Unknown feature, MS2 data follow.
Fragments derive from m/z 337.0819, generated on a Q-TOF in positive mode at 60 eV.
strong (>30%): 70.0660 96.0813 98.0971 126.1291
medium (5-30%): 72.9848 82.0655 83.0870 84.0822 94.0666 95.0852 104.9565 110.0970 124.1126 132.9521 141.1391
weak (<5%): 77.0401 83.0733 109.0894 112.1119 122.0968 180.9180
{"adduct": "[M+H]+", "formula": "C13H21ClN2O2S2", "smiles": "CC(C1CCN(C)CC1)N(C)S(=O)(=O)c1ccc(Cl)s1"}
